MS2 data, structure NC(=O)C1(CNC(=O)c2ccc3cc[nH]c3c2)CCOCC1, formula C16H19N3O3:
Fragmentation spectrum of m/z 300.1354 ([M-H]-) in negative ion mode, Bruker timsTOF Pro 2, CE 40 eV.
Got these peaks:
(98.0611 5) <C5H8NO->; (108.0452 4) <C6H6NO->; (110.0615 19) <C6H8NO->; (115.0422 7); (116.0509 14) <C8H6N->; (126.0567 12) <C6H8NO2->; (128.0713 30) <C6H10NO2->; (141.0459 2) <C9H5N2->;
(159.0572 4) <C9H7N2O->; (171.0562 100) <C10H7N2O->; (282.1238 2) <C16H16N3O2->
